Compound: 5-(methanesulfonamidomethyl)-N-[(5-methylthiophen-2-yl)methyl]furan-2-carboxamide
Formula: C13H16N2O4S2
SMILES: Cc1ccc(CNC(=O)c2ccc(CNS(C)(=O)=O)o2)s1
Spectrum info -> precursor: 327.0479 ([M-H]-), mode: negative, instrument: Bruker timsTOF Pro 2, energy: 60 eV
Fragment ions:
Abundant, >30% | 63.9627 [O2S-], 78.9736 [HNO2S-], 93.9975 [CH4NO2S-]
Less abundant, 5-30% | 64.0196 [C4H2N-], 78.9864 [CH3O2S-], 97.0113 [C5H5S-]
Low abundance, <5% | 109.0145, 109.0175 [C5H3NO2-], 109.0206 [C2H7NO2S-]
Collision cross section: 180.3
